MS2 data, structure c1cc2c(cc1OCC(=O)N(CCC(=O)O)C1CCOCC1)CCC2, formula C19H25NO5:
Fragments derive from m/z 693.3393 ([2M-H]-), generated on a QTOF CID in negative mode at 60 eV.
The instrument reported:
idx | Mass | Height
:-: | :-: | :-:
1 | 133.0661 | 538
2 | 158.0992 | 33
3 | 172.0975 | 360
4 | 216.1397 | 813
5 | 274.1452 | 1000
6 | 346.1639 | 71
Collision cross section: 261.9
